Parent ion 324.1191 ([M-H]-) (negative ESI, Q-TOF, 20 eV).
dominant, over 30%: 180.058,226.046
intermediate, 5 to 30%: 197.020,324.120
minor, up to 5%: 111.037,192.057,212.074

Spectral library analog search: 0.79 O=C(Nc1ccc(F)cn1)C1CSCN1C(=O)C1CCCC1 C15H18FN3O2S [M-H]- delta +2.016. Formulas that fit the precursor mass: C16H24NO2PS (-0.5 ppm), C15H20FN3O2S (+1.1 ppm), C12H21F2N3O3S (-2.4 ppm), C10H21ClFN7S (+3.7 ppm), C14H25ClFNO2S (-4.6 ppm); 45 CHNOPSFCl formulas within 10 ppm. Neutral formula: C15H20FN3O2S. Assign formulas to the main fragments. 226.046 C9H9FN3OS-, 197.020 C8H6FN2OS-, 180.058 C8H7FN3O-, 111.037 C5H4FN2-. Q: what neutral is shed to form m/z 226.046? C6H10O. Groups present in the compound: amide, thioether, pyridine, aryl fluoride. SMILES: CC(C)(C)CC(=O)N1CSCC1C(=O)Nc1ccc(F)cn1. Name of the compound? 3-(3,3-dimethylbutanoyl)-N-(5-fluoropyridin-2-yl)-1,3-thiazolidine-4-carboxamide.
